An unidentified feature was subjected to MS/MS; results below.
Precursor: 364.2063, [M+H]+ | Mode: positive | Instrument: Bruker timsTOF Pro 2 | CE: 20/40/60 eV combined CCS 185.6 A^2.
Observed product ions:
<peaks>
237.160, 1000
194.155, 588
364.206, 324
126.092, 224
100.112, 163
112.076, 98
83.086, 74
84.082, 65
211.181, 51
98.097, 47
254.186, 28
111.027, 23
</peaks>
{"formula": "C19H29N3O2S", "smiles": "CC1CCCN(C(=O)C2CCN(C(=O)NCCc3cccs3)CC2)C1", "name": "4-(3-methylpiperidine-1-carbonyl)-N-[2-(thiophen-2-yl)ethyl]piperidine-1-carboxamide"}
